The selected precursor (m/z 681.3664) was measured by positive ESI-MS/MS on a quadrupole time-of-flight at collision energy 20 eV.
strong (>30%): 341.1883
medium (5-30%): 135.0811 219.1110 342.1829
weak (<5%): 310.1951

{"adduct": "[2M+H]+", "formula": "C20H24N2O3", "fragments": "219.1110 C12H15N2O2+; 135.0811 C9H11O+", "smiles": "COc1cc(C)ccc1CNC(=O)N1CCC(Oc2ccccc2)C1"}
